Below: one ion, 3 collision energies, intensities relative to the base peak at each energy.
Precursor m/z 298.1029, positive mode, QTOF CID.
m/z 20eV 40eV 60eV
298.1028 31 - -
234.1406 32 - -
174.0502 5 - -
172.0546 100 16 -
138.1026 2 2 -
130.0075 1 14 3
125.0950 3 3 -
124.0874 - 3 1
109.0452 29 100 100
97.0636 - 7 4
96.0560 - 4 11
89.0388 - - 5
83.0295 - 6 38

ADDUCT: [M+H]+
FORMULA: C13H16FN3O2S
SMILES: CCCc1cc(NS(=O)(=O)Cc2cccc(F)c2)n[nH]1
